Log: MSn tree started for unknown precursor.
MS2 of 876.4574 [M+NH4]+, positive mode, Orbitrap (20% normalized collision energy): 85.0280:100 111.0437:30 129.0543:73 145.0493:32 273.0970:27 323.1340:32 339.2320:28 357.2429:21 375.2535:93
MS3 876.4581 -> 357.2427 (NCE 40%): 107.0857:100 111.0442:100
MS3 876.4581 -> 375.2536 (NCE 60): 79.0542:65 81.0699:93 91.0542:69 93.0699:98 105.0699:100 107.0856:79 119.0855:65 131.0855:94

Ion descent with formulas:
C42H70NO18+ -(C19H37NO15)-> C23H33O3+
C42H70NO18+ -(C19H35NO14)-> C23H35O4+
Which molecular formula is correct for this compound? C42H66O18
Q: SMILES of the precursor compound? O1CC(C2CCC3(O)C4CCC5CC(OC6OC(C)C(OC7OC(COC8OC(CO)C(O)C(O)C8O)C(O)C(O)C7O)C(OC)C6O)CCC5(C)C4CCC23C)=CC1=O
Substance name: Thevetin B
Family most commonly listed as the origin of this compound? Apocynaceae
